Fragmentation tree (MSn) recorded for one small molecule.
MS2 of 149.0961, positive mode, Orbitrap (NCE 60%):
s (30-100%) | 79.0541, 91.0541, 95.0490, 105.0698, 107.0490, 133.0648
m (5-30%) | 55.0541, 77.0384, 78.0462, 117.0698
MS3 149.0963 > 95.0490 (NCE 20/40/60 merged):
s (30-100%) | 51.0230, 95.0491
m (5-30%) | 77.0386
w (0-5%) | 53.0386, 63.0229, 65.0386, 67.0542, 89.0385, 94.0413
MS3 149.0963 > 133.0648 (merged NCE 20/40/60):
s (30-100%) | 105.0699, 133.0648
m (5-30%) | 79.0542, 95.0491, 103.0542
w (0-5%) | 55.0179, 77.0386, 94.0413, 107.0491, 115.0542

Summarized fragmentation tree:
C10H13O+ -(C4H6)-> C6H7O+
C10H13O+ -(CH4)-> C9H9O+
adduct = [M+H]+
formula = C10H12O
class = Hydrocarbon derivatives / Tropones
name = Nezukone
smiles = CC(C)c1cccc(=O)cc1
